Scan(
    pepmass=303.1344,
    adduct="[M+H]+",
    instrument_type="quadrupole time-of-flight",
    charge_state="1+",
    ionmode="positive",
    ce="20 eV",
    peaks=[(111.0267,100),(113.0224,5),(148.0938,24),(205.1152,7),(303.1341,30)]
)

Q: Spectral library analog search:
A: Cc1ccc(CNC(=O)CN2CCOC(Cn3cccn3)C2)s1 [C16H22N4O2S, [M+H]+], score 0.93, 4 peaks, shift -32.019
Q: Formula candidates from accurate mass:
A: C14H20F2N2OS (+2.3 ppm), C14H23O5P (-3.9 ppm), C13H22N2O4S (-9.6 ppm); 41 CHNOPSFCl formulas within 10 ppm
Q: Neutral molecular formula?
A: C14H20F2N2OS
Q: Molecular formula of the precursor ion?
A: C14H21F2N2OS+
Q: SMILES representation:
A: FC1(F)CCN(CC(=O)NCc2sccc2C)CC1C
